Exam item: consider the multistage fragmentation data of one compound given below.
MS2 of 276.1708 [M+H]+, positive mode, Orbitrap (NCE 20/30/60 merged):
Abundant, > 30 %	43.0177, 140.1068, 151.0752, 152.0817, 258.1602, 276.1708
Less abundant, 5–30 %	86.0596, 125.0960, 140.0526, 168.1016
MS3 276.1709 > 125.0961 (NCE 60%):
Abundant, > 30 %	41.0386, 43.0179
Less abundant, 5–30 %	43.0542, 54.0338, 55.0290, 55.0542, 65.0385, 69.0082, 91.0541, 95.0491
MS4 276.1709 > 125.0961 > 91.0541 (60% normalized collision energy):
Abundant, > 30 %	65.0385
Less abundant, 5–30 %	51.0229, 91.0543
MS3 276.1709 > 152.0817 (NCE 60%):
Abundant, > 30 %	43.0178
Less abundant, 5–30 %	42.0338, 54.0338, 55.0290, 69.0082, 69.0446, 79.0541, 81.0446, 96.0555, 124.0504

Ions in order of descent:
C15H22N3O2+ -(C7H9N3O)-> C8H13O+ -(CH6O)-> C7H7+
C15H22N3O2+ -(C8H12O)-> C7H10N3O+
Molecular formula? C15H21N3O2
Canonical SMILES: CCc1[nH]nc(NC(=O)c2cc(C(C)C)oc2C)c1C
